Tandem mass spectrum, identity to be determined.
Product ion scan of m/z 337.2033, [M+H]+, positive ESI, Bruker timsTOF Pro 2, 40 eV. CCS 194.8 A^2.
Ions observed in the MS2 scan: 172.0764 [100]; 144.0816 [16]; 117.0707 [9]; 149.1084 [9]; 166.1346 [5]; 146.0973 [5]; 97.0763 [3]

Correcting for [M+H]+, the parent compound comes out at 337.2033 - 1.0073 = 336.1960 Da.
Within 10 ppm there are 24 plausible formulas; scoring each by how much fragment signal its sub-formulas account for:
C17H25FN4O2 -0.4 ppm, 100%
C18H29N2O2P -1.9 ppm, 96%
C20H24N4O +3.0 ppm, 100%
C17H28N4OS -7.0 ppm, 100%
Fragment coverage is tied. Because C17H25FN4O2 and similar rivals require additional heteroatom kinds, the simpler C20H24N4O is chosen (+3.0 ppm; RDBE 11).
Major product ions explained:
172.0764 C11H10NO+, loss of C9H15N3
166.1346 C9H16N3+, loss of C11H9NO
149.1084 C9H13N2+, loss of C11H12N2O
146.0973 C10H12N+, loss of C10H13N3O
144.0816 C10H10N+, loss of C10H15N3O
Fragment-to-structure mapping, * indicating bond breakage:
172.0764 *C(=O)c1cc2c(C)cc(C)cc2[nH]1
166.1346 *N1CCCC1c1cn(C)nc1C
149.1084 *CCCC(*)c1cn(C)nc1C
146.0973 *c1cc2c(C)cc(C)cc2[nH]1
The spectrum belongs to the C20H24N4O compound Cc1cc(C)c2cc(C(=O)N3CCCC3c3cn(C)nc3C)[nH]c2c1.
